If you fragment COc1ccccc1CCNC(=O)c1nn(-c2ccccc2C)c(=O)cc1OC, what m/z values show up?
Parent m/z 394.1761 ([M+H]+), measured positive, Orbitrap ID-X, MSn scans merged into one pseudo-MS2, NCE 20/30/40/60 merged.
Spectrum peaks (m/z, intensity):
HIGH [over 30%]: 77.0385	79.0540	91.0540	95.0490	103.0540	105.0696	109.0645	120.0806	135.0801	148.0753	394.1753
MID [5 to 30%]: 42.0338	51.0229	65.0385	94.0412	104.0494	105.0446	119.0601	243.0762	261.0866
